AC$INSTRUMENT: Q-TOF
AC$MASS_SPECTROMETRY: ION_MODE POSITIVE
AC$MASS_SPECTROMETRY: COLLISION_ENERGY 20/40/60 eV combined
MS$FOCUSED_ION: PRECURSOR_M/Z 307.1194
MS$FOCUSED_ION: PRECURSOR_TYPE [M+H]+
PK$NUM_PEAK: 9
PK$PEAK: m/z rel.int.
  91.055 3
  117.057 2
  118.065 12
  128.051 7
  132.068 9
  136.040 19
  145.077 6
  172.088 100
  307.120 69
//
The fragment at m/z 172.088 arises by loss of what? C7H5NO2. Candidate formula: C17H14N4O2. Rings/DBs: 13. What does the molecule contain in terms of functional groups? amide, benzene ring, pyridine, pyrimidine. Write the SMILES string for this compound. Cc1ccc(C(=O)Nc2ccc(-c3cncnc3)cc2)c(=O)[nH]1.
